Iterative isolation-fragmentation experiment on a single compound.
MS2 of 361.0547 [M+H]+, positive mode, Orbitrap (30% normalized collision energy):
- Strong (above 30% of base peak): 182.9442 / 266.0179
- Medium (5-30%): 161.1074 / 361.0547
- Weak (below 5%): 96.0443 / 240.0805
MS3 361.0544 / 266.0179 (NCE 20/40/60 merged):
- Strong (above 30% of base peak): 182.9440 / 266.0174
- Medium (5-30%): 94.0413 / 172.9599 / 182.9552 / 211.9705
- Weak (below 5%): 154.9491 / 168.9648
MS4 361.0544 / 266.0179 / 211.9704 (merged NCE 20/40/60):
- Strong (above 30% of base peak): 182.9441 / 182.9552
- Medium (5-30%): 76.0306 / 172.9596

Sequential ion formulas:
C17H18BrN2O2+, minus C5H5NO gives C12H13BrNO+, minus C4H6 gives C8H7BrNO+
MolecularFormula: C17H17BrN2O2. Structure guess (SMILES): O=C(c1ccccc1Br)N1CCC(COc2ccccn2)C1.
